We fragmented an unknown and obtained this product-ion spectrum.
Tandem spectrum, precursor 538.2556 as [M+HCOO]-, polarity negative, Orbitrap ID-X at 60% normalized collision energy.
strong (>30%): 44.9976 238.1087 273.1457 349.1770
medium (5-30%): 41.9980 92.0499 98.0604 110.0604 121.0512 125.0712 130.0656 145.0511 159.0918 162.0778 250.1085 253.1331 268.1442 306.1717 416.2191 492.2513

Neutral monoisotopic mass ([M+HCOO]-): 538.2556 - 44.9982 = 493.2574 Da
Taking C29H31N7O from the 81 candidates at 5 ppm (-3.3 ppm error, RDBE 18).
The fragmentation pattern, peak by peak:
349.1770 C19H21N6O-, loss of C11H11NO2
273.1457 C13H17N6O-, loss of C17H15NO2
238.1087 C13H12N5-, loss of C17H20N2O3
159.0918 C10H11N2-, loss of C20H21N5O3
41.9980 CNO-, loss of C29H32N6O2; cyanate
Portions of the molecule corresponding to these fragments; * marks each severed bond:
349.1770 *NC(=O)C1CCN(c2nnc(C)c3c(C)n(-c4ccccc4)nc23)CC1
273.1457 *NC(=O)C1CCN(c2nnc(C)c3c(C)n(*)nc23)CC1
238.1087 *N(*)c1nnc(C)c2c(C)n(-c3ccccc3)nc12
159.0918 *NCCc1c[nH]c2ccccc12
Structure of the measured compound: 1-{3,4-DIMETHYL-2-PHENYL-2H-PYRAZOLO[3,4-D]PYRIDAZIN-7-YL}-N-[2-(1H-INDOL-3-YL)ETHYL]PIPERIDINE-4-CARBOXAMIDE, C29H31N7O, Cc1nnc(N2CCC(C(=O)NCCc3c[nH]c4ccccc34)CC2)c2nn(-c3ccccc3)c(C)c12.
